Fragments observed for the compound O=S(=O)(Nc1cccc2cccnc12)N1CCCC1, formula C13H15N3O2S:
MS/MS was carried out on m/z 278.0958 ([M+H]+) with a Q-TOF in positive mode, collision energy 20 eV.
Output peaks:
72.0823	33	C4H10N+
143.0611	89	C9H7N2+
207.0229	100	C9H7N2O2S+
278.0971	5	C13H16N3O2S+
